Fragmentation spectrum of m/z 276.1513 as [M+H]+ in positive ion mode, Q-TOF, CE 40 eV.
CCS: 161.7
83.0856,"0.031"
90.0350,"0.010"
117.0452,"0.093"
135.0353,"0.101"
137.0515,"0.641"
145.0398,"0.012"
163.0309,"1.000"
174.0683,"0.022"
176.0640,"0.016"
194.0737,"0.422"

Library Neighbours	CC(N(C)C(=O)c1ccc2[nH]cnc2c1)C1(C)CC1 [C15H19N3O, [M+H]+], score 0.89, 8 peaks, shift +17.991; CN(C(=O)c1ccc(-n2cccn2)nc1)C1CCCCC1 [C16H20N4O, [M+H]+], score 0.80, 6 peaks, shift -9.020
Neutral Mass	275.1434
Candidate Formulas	C15H18FN3O (+2.3 ppm), C15H21N3S (-5.8 ppm), C9H20F3N3O3 (-6.0 ppm), C10H21N5O2S (+8.8 ppm); 13 CHNOPSFCl formulas within 10 ppm
Formula	C15H18FN3O
Smiles	CN(C(=O)c1ccc2[nH]cnc2c1F)C1(C)CCCC1
Name	4-fluoro-N-methyl-N-(1-methylcyclopentyl)-1H-1,3-benzodiazole-5-carboxamide
